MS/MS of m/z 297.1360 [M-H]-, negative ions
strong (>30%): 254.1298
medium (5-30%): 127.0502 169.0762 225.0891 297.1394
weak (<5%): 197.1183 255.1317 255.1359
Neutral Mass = 298.1430
Formula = C16H18N4O2
Fragments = 254.1298 C15H16N3O-; 169.0762 C11H9N2-; 127.0502 C5H7N2O2-
Smiles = CCN(CC(N)=O)C(=O)c1cnc(-c2ccccc2)nc1C
Name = 2-[N-ethyl-1-(4-methyl-2-phenylpyrimidin-5-yl)formamido]acetamide
Instrument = Bruker timsTOF Pro 2
Collision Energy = 20 eV
Ccs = 170.3
